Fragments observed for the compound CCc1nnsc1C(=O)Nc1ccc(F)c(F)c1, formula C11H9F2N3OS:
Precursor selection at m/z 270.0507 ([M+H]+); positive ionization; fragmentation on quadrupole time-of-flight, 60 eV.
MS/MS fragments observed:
# mass/charge Relative ion
1 70.9939 12
2 70.9963 10
3 85.0117 10
4 100.0092 92 C3H4N2S+
5 101.0203 100
6 107.0295 3
7 108.0254 8
8 113.0202 13 C6H3F2+
9 115.0322 45 C4H7N2S+
10 128.0313 56 C6H4F2N+
11 151.0321 4
12 151.0369 4
13 158.0415 4 C7H6F2NO+
14 163.0345 7
15 165.0326 4
16 169.0634 6
Ion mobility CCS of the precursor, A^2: 155.1
